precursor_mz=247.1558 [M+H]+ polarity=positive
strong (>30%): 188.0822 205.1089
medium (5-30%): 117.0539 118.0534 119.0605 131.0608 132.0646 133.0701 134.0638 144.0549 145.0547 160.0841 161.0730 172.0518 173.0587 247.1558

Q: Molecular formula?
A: C13H18N4O
Q: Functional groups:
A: primary amine, pyridine, pyrazole
Q: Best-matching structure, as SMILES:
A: CC(C)Oc1cncc(-c2cnn(C)c2CN)c1
Q: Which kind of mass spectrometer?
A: Bruker timsTOF Pro 2
Q: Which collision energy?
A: 20/40/60 eV combined
Q: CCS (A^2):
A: 162.1
